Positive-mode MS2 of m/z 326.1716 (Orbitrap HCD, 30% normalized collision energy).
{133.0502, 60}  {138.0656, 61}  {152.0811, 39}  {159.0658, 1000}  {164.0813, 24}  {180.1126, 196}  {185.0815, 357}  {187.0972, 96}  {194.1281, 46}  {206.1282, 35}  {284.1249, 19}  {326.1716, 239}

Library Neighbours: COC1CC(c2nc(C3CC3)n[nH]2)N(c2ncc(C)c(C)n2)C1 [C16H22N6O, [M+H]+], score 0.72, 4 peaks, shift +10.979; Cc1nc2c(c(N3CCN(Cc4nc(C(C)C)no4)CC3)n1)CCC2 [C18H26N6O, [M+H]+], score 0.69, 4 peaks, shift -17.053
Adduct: [M+H]+
Candidate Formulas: C21H21F2N (+0.4 ppm), C16H19N7O (-2.4 ppm), C13H28FN3OS2 (-4.5 ppm); 17 CHNOPSFCl formulas within 5 ppm
Formula: C16H19N7O
Groups: nitrile, piperidine, pyrimidine
Smiles: Cn1nc(C2CCN(c3nccc(C#N)n3)CC2)n(C2CC2)c1=O
